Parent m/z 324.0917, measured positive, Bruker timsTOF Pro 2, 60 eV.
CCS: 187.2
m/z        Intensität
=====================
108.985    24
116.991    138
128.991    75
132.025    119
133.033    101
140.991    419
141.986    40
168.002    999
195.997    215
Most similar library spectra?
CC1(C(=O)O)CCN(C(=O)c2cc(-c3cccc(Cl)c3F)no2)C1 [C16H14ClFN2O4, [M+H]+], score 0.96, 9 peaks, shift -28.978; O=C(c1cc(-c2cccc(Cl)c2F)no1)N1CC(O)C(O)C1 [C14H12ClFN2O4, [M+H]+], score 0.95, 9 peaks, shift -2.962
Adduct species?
[M+H]+
Formulas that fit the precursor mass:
C10H18ClF4N3S (-0.6 ppm), C15H15ClFN3O2 (+2.3 ppm), C11H17NO10 (-2.5 ppm), C9H17ClF3N3O4 (-4.8 ppm), C10H15ClF5N3O (+6.3 ppm); 66 CHNOPSFCl formulas within 10 ppm
Assigned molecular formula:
C15H15ClFN3O2
Equivalents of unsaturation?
9
Connectivity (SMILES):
CC1CNCCN1C(=O)c1cc(-c2cccc(Cl)c2F)no1
Identified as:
(2R)-1-[3-(3-chloro-2-fluorophenyl)-1,2-oxazole-5-carbonyl]-2-methylpiperazine
